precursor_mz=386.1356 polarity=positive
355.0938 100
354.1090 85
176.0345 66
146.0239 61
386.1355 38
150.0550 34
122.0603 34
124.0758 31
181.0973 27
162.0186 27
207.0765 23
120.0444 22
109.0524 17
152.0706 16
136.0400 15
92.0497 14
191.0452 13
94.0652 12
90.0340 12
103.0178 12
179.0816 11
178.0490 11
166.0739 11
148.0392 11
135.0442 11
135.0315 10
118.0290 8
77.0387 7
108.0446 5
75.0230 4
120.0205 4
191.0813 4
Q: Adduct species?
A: [M+H]+
Q: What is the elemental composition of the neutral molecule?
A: C19H19N3O6
Q: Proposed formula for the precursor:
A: C19H20N3O6+
Q: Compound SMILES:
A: CNC(=O)c1ccc(OC)c(NC(=O)C(=O)Nc2ccc(C(=O)OC)cc2)c1
Q: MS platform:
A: Bruker timsTOF Pro 2
Q: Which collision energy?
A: 20/40/60 eV combined
Q: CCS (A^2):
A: 206.5
